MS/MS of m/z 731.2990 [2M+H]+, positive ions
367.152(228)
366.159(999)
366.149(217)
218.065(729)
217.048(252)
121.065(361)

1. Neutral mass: 365.1463
2. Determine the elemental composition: C17H18F3N5O
3. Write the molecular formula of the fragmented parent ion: C34H37F6N10O2+
4. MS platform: Bruker timsTOF Pro 2
5. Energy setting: 40 eV
6. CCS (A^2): 268.6
